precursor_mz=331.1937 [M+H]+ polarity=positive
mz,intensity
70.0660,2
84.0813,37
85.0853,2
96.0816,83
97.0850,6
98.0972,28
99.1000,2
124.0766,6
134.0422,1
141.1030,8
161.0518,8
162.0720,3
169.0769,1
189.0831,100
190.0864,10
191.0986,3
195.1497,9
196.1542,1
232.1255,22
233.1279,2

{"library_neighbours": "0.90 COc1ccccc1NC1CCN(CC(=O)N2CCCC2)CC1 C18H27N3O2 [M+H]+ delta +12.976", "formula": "C18H23FN4O", "fragments": "189.0831 C11H10FN2+; 96.0816 C6H10N+; 84.0813 C5H10N+", "rdbe": "9", "smiles": "N#Cc1cc(F)ccc1NC1CCN(CC(=O)N2CCCC2)CC1", "instrument": "Bruker timsTOF Pro 2", "collision_energy": "40 eV", "ccs": "183.1"}
